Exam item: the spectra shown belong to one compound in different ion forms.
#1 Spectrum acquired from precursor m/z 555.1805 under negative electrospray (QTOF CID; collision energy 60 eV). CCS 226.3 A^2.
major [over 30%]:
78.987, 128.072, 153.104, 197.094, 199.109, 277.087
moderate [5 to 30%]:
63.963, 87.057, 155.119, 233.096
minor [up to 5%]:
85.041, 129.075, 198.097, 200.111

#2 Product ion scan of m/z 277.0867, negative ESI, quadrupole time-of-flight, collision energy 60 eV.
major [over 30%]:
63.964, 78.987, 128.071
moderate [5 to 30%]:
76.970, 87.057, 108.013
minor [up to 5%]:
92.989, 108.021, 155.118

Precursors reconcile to 278.0939 from 555.1805 as [2M-H]-; 278.0940 from 277.0867 as [M-H]-.
1. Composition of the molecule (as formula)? C10H18N2O5S
2. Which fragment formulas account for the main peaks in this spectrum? from the [M-H]- precursor, 128.071 C6H10NO2-, 108.013 C2H6NO2S-, 87.057 C3H7N2O-, 78.987 CH3O2S-, 63.964 O2S-
3. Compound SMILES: CN(CC(=O)N1CCC(C)(C(=O)O)C1)S(C)(=O)=O
